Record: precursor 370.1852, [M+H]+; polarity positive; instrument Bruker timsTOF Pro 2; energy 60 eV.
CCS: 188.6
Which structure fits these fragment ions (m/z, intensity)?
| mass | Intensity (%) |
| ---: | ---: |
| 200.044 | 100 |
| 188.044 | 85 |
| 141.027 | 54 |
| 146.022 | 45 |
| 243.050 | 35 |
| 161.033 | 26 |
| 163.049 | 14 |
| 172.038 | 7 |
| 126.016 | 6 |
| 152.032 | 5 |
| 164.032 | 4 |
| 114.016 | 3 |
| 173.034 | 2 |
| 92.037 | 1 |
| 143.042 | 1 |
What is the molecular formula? C17H22F3N5O. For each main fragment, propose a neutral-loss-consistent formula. 243.050 C9H6F3N4O+, 200.044 C8H5F3N3+, 188.044 C7H5F3N3+. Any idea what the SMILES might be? c12ccc(C(F)(F)F)cn1c(CNC(=O)NCC1(CCC)CCC1)nn2.
